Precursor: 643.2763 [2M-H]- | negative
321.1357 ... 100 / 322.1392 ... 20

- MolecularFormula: C18H18N4O2
- How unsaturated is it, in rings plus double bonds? 12
- Which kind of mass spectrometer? Bruker timsTOF Pro 2
- Which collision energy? 20 eV
- CCS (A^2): 259.5
